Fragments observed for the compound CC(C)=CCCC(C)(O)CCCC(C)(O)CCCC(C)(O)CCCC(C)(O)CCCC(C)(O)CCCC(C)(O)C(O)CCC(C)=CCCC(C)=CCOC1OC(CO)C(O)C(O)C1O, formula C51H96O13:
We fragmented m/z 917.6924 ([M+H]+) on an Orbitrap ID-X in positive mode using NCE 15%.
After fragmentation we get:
95.085 <12> 109.101 <21>[C8H13+] 127.111 <35>[C8H15O+] 135.117 <11>[C10H15+] 143.107 <18> 149.132 <19>[C11H17+] 153.127 <20>[C10H17O+] 163.148 <16> 177.163 <13>[C13H21+] 203.179 <12>[C15H23+] 217.195 <15>[C16H25+] 231.211 <11> 259.242 <14> 285.257 <13> 629.566 <100> 647.576 <20>
